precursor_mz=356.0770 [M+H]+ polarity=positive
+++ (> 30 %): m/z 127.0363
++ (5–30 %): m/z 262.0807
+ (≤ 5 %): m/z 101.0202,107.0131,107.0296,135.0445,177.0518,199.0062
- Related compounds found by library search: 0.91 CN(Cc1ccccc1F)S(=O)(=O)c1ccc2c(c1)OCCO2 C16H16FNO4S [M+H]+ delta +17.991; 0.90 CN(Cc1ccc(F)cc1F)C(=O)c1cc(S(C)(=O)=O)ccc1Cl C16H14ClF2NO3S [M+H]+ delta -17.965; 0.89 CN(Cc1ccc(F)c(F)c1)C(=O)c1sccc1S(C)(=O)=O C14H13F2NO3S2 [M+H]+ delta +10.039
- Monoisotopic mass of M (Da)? 355.0690
- Based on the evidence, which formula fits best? C16H15F2NO4S
- Note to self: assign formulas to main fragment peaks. 127.0363 C7H5F2+
- Precursor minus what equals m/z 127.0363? C9H11NO4S
- Annotated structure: O1CCOc2ccc(S(=O)(=O)N(C)Cc3ccc(F)c(F)c3)cc21
- MS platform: Bruker timsTOF Pro 2
- Collision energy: stepped 20/40/60 eV
- Collision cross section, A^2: 175.3
